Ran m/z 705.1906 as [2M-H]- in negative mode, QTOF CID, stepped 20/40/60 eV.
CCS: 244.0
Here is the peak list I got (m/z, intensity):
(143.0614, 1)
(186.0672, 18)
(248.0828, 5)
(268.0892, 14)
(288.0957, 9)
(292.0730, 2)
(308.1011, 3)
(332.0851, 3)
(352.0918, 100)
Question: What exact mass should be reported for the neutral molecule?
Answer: 353.0987
Question: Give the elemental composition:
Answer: C16H14F3N3O3
Question: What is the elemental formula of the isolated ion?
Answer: C32H27F6N6O6-
Question: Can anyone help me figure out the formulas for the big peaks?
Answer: 352.0918 C16H13F3N3O3-; 332.0851 C16H12F2N3O3-; 288.0957 C15H12F2N3O-; 268.0892 C15H11FN3O-; 186.0672 C10H8N3O-
Question: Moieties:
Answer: carboxylic acid; amide; benzene ring; pyrrolidine; pyrazole; trifluoromethyl
Question: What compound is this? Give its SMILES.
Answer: O=C(O)C1CN(C(=O)c2cc(-c3ccccc3)[nH]n2)CC1C(F)(F)F
